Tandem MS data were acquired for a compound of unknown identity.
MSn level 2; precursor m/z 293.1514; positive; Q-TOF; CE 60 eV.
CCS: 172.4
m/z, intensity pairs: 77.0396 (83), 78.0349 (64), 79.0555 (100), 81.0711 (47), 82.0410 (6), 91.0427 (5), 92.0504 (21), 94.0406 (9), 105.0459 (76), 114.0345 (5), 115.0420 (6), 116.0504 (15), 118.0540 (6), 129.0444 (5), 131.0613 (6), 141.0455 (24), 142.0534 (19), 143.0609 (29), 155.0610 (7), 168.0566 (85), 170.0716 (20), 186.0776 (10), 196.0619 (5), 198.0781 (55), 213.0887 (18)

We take [M+H]+, so the intact neutral weighs 293.1514 - 1.0073 = 292.1441 Da.
Mass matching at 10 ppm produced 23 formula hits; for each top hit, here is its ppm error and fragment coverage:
C16H16N6 +1.6 ppm, 100%
C8H20N8O2S +3.9 ppm, 84%
C15H20N2O4 +6.2 ppm, 84%
Chosen: C16H16N6. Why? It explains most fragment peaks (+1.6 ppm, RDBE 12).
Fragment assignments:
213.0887 C10H9N6+, loss of C6H8
198.0781 C10H8N5+, loss of C6H9N
186.0776 C9H8N5+, loss of C7H9N
81.0711 C6H9+, loss of C10H8N6
79.0555 C6H7+, loss of C10H10N6
78.0349 C5H4N+, loss of C11H13N5
77.0396 C6H5+, loss of C10H12N6
Candidate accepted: C(=CC1CC1)CNc1ccc2nnc(-c3ccccn3)n2n1, C16H16N6.
